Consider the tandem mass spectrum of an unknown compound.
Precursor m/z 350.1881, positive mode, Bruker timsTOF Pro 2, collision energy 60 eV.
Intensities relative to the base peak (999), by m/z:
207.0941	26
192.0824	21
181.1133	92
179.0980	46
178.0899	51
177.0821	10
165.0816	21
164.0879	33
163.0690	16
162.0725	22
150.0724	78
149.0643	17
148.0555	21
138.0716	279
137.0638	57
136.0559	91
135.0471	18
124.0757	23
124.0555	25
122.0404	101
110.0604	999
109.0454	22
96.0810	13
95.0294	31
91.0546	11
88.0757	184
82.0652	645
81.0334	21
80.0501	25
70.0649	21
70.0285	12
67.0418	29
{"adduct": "[M+H]+", "formula": "C18H24FN3O3", "groups": "amide; lactam; methoxy; aniline nitrogen; benzene ring; piperazine; aryl fluoride", "smiles": "COCCN1CC(C(=O)N2CCN(c3ccc(F)cc3)CC2)CC1=O", "name": "4-[4-(4-fluorophenyl)piperazine-1-carbonyl]-1-(2-methoxyethyl)pyrrolidin-2-one"}
